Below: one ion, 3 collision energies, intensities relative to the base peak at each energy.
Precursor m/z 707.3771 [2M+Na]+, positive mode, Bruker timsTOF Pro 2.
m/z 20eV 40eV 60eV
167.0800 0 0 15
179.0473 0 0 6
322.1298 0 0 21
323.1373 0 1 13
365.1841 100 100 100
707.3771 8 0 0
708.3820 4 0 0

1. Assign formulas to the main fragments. 365.1841 C20H26N2NaO3+; 323.1373 C17H20N2NaO3+; 167.0800 C6H12N2NaO2+
2. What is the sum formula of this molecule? C20H26N2O3
3. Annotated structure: CC(C)Oc1ccc2ccccc2c1CNC(=O)N1CCC(C)(O)C1
